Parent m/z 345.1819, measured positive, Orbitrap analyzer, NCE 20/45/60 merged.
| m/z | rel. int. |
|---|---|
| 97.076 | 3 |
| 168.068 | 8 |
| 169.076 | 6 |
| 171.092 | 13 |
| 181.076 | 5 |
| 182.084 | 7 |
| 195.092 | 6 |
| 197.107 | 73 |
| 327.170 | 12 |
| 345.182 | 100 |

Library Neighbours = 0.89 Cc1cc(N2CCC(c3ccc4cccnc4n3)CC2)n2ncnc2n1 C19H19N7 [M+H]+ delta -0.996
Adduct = [M+H]+
Candidate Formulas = C14H27F3N2O2S (+0.3 ppm), C20H20N6 (-0.9 ppm), C19H24F4O (-5.0 ppm); 27 CHNOPSFCl formulas within 5 ppm
Formula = C20H20N6
Smiles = Cn1c(N2CCC(c3ccc4cccnc4n3)CC2)nc2cccnc21
